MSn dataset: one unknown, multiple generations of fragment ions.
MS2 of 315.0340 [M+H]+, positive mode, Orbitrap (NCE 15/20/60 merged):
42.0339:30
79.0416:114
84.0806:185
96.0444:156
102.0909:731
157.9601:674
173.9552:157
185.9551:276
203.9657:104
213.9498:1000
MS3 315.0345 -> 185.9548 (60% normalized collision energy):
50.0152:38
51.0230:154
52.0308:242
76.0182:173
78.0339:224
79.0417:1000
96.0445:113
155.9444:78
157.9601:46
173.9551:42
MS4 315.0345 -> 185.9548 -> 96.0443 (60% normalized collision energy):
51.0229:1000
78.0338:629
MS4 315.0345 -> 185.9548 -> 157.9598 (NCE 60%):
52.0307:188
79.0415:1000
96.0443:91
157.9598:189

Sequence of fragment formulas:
C12H16BrN2O3+ -(C6H11NO2)-> C6H5BrNO+ -(CO)-> C5H5BrN+
1. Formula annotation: C12H15BrN2O3
2. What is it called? 5-bromo-1-[2-(3-ethyl-3-hydroxyazetidin-1-yl)-2-oxoethyl]-1,2-dihydropyridin-2-one
3. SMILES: CCC1(O)CN(C(=O)Cn2cc(Br)ccc2=O)C1
